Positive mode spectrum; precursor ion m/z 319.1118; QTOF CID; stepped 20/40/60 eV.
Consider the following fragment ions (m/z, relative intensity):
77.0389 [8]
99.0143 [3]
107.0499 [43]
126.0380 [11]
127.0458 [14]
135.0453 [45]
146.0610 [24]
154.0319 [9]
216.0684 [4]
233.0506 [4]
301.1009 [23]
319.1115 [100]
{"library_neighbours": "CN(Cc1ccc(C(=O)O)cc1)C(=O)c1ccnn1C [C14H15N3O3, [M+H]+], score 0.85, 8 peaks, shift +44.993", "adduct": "[M+H]+", "neutral_mass": "318.1038", "candidate_formulas": "C16H18N2O3S (+2.2 ppm), C19H14F4 (+4.3 ppm), C17H19O4P (+7.6 ppm); 66 CHNOPSFCl formulas within 10 ppm", "formula": "C16H18N2O3S", "neutral_losses": "H2O (water) to 301.1009", "diagnostic_ions": "77.0389 = phenyl", "smiles": "CCCc1ncc(C(=O)N(C)Cc2ccc(C(=O)O)cc2)s1"}
